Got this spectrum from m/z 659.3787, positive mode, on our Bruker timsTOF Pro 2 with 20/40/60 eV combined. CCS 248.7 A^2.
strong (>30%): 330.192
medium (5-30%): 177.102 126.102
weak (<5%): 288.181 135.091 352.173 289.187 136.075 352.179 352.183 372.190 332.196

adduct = [2M+H]+
formula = C17H23N5O2
fragments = 330.192 C17H24N5O2+; 288.181 C15H22N5O+; 177.102 C10H13N2O+; 135.091 C8H11N2+; 126.102 C6H12N3+
smiles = CC(=O)Nc1ccc(C)c(NCC(=O)Nc2c(C)nn(C)c2C)c1
